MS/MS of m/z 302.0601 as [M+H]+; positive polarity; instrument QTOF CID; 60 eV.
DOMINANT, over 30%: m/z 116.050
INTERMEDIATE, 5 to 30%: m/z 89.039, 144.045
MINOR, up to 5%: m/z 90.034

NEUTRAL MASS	301.0521
CANDIDATE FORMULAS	C10H14ClF2NO5 (-0.1 ppm), C9H6F3N7O2 (-2.3 ppm), C14H11N3O3S (+2.4 ppm), C15H4FN7 (+5.3 ppm); 52 CHNOPSFCl formulas within 10 ppm
FORMULA	C14H11N3O3S
PRECURSOR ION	C14H12N3O3S+
GROUPS	carboxylic acid, amide, benzene ring, indole, thiazole
SMILES	O=C(O)c1csc(CNC(=O)c2cccc3cc[nH]c23)n1
